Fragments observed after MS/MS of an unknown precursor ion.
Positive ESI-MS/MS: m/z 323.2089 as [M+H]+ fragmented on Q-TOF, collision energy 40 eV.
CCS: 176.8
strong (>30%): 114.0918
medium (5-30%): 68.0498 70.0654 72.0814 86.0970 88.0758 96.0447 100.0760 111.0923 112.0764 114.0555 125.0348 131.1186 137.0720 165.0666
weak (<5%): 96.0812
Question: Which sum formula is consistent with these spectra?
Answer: C16H26N4O3
Question: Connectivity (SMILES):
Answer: C1CCCC1c1noc(CCC(=O)NCC2CN(C)CCO2)n1
